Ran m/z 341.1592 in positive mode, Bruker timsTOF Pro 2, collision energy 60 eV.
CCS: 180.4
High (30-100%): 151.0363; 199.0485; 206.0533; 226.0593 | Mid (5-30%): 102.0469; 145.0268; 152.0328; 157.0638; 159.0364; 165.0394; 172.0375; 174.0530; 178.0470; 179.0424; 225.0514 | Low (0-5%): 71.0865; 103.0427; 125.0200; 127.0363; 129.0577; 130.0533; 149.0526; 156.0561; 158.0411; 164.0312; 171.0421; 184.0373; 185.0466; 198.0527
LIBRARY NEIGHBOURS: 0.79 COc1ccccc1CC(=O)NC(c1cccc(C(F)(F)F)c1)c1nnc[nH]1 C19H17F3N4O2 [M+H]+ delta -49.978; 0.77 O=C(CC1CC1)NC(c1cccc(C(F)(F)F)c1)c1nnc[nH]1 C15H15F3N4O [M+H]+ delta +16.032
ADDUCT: [M+H]+
FORMULA: C16H19F3N4O
GROUPS: amide, benzene ring, trifluoromethyl
SMILES: CC(C)C(C)C(=O)NC(c1cccc(C(F)(F)F)c1)c1nnc[nH]1
